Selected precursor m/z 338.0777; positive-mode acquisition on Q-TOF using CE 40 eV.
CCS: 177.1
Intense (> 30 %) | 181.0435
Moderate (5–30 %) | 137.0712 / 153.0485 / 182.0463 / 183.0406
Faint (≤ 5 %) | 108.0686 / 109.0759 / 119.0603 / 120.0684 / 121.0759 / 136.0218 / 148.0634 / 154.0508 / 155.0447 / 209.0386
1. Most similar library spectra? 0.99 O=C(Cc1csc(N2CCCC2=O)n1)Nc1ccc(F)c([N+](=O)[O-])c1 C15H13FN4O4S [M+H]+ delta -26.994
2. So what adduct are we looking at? [M+H]+
3. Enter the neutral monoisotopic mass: 337.0697
4. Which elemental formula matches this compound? C15H13F2N3O2S
5. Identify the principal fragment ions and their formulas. 181.0435 C8H9N2OS+, 153.0485 C7H9N2S+
6. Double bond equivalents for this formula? 10
7. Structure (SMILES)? O=C(Cc1csc(N2CCCC2=O)n1)Nc1cc(F)ccc1F
